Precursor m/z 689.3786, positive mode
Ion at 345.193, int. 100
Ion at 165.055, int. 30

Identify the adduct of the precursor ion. [2M+H]+. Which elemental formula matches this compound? C18H24N4O3. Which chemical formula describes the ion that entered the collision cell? C36H49N8O6+. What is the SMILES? CCn1cnnc1C1CCN(C(=O)c2cccc(OC)c2OC)CC1. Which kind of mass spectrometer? Bruker timsTOF Pro 2. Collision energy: 40 eV. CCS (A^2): 258.4.
